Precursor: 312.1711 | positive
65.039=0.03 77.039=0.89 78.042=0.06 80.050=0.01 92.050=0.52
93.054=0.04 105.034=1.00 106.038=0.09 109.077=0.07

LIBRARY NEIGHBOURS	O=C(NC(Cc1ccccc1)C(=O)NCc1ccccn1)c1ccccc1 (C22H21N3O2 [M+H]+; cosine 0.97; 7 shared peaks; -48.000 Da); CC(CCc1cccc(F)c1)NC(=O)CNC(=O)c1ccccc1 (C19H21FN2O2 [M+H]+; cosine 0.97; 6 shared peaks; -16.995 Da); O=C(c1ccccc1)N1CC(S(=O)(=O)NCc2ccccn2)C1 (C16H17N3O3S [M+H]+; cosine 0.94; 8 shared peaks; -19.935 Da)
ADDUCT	[M+H]+
FORMULA	C18H21N3O2
FRAGMENTS	109.077 C6H9N2+, 105.034 C7H5O+, 92.050 C6H6N+, 77.039 C6H5+, 65.039 C5H5+
DIAGNOSTIC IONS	105.034 = benzoyl, 77.039 = phenyl
GROUPS	amide, benzene ring, pyridine
SMILES	CC(C)C(NC(=O)c1ccccc1)C(=O)NCc1ccccn1
INSTRUMENT	Bruker timsTOF Pro 2
COLLISION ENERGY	60 eV
CCS	174.8
